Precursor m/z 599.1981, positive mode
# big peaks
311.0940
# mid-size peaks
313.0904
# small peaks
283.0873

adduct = [2M+Na]+
formula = C14H16N4OS
precursor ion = C28H32N8NaO2S2+
fragments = 311.0940 C14H16N4NaOS+
groups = amide; aniline nitrogen; benzene ring
name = 2,5-dimethyl-1-(1,2,3-thiadiazole-4-carbonyl)-2,3,4,5-tetrahydro-1H-1,5-benzodiazepine
smiles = CC1CCN(C)c2ccccc2N1C(=O)c1csnn1
instrument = Bruker timsTOF Pro 2
collision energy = 40 eV
ccs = 245.3
